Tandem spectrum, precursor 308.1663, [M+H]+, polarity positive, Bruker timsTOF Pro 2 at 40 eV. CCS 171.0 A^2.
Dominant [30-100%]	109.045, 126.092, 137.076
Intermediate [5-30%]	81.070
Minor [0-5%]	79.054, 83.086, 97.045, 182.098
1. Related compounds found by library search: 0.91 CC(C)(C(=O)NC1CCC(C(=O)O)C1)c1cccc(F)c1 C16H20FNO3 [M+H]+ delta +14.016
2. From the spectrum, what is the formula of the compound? C17H22FNO3
3. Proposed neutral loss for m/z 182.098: C7H10O2
4. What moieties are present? carboxylic acid; amide; benzene ring; aryl fluoride
5. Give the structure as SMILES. CC(C)(C(=O)NC1CCC(C(=O)O)CC1)c1cccc(F)c1
